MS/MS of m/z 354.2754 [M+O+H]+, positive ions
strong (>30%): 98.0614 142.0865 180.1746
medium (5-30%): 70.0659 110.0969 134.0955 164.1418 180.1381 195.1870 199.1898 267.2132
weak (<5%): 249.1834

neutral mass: 337.2729
formula: C19H35N3O2
smiles: O=C1CCCN1CC(O)CN1CCC(CCCN2CCCC2)CC1
instrument: Bruker timsTOF Pro 2
collision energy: 40 eV
ccs: 190.0
